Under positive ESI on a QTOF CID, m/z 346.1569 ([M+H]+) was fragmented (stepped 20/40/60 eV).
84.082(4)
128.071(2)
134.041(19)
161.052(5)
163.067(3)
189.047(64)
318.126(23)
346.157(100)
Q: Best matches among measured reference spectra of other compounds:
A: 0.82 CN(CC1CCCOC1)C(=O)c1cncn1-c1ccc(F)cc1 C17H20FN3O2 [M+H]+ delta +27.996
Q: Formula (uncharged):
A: C18H20FN3O3
Q: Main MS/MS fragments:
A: 318.126 C16H17FN3O3+; 189.047 C10H6FN2O+; 163.067 C9H8FN2+; 161.052 C9H6FN2+; 84.082 C5H10N+
Q: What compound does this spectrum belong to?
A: ethyl 1-[1-(4-fluorophenyl)-1H-imidazole-5-carbonyl]piperidine-3-carboxylate
Q: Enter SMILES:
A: C(=O)(c1cncn1-c1ccc(F)cc1)N1CCCC(C(=O)OCC)C1
